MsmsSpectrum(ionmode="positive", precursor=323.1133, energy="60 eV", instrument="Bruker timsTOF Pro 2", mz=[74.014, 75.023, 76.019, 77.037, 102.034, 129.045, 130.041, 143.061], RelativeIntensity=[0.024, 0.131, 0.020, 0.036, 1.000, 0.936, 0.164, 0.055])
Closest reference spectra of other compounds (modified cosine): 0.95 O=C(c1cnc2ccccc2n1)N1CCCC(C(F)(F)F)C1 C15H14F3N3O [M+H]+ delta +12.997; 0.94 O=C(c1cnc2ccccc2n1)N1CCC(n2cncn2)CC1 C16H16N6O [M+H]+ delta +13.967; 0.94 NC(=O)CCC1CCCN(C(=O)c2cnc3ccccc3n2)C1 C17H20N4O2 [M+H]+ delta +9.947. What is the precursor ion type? [M+H]+. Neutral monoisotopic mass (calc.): 322.1066. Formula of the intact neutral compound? C17H14N4O3. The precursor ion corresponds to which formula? C17H15N4O3+. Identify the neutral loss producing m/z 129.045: C9H10N2O3. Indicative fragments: 77.037 = phenyl. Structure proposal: COc1cc(C(N)=O)ccc1NC(=O)c1cnc2ccccc2n1.
